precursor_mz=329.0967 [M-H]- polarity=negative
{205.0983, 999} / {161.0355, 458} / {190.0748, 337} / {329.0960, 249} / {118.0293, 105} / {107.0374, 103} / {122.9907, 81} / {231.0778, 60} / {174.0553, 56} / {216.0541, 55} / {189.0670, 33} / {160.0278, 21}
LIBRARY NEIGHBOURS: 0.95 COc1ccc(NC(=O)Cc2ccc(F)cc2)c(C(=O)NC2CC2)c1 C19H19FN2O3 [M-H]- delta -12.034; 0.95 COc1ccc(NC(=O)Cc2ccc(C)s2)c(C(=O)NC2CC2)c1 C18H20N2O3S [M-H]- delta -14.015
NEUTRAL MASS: 330.1038
FORMULA: C17H18N2O3S
FRAGMENTS: 231.0778 C12H11N2O3-; 216.0541 C11H8N2O3-; 205.0983 C11H13N2O2-; 190.0748 C10H10N2O2-; 174.0553 C10H8NO2-; 161.0355 C8H5N2O2-; 122.9907 C6H3OS-; 118.0293 C7H4NO-
SMILES: COc1ccc(NC(=O)Cc2cccs2)c(C(=O)NC2CC2)c1
NAME: N-cyclopropyl-5-methoxy-2-[2-(thiophen-2-yl)acetamido]benzamide
INSTRUMENT: Bruker timsTOF Pro 2
COLLISION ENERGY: 20/40/60 eV combined
CCS: 181.5
